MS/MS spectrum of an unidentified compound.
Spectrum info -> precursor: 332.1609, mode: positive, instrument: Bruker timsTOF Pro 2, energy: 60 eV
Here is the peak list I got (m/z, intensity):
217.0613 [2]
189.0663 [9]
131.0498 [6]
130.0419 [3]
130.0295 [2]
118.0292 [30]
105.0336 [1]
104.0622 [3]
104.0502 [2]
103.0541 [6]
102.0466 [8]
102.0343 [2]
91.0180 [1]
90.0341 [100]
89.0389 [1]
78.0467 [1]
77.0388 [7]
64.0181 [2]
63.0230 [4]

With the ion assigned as [M+H]+, the free molecule has mass 332.1609 - 1.0073 = 331.1536.
10 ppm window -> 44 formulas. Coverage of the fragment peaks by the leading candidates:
C10H21N9O2S -0.8 ppm, 94%
C17H21N3O4 +1.3 ppm, 100%
C15H18FN7O -6.2 ppm, 99%
C17H22ClN5 -8.3 ppm, 94%
Preferred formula C17H21N3O4 -- +1.3 ppm, RDBE 9, strongest fragment support.
Fragments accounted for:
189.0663 C10H9N2O2+, loss of C7H13NO2
131.0498 C9H7O+, loss of C8H15N3O3
118.0292 C7H4NO+, loss of C10H18N2O3
90.0341 C6H4N+, loss of C11H18N2O4
77.0388 C6H5+, loss of C11H17N3O4; phenyl
Assign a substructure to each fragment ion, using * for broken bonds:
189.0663 *c1cccc(-c2nnc(COC)o2)c1
77.0388 *c1cccc(*)c1
Identified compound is 4-{3-[5-(methoxymethyl)-1,3,4-oxadiazol-2-yl]benzoyl}-6-methyl-1,4-oxazepane; C17H21N3O4; COCc1nnc(-c2cccc(C(=O)N3CCOCC(C)C3)c2)o1
